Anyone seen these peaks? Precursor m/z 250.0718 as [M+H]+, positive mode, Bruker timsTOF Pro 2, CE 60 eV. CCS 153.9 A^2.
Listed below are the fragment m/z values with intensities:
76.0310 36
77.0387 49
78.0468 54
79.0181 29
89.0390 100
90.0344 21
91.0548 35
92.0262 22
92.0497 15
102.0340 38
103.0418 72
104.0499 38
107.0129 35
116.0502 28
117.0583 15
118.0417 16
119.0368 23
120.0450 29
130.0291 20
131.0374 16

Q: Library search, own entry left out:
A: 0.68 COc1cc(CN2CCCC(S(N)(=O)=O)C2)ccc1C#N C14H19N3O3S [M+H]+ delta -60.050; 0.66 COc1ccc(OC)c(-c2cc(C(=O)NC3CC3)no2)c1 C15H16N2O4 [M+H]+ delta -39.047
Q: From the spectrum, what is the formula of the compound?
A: C12H11NO5
Q: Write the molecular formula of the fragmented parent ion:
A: C12H12NO5+
Q: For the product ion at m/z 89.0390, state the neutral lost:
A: C5H7NO5
Q: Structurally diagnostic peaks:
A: 77.0387 = phenyl
Q: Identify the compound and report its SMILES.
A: COc1ccc(OC)c(-c2cc(C(=O)O)no2)c1
Q: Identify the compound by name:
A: 5-(2,5-dimethoxyphenyl)-1,2-oxazole-3-carboxylic acid
